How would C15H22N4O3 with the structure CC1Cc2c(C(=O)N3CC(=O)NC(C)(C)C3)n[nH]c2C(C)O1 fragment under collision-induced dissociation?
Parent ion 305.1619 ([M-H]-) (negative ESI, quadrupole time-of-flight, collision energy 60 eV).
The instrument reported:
strong (>30%): 107.0615 [C6H7N2-] 132.0556 [C7H6N3-] 134.0483 [C7H6N2O-]
medium (5-30%): 91.0180 147.0554 [C8H7N2O-] 150.0658 [C7H8N3O-] 148.0636 [C8H8N2O-] 106.0410 [C5H4N3-] 135.0577 105.0338 91.0546
weak (<5%): 131.0492
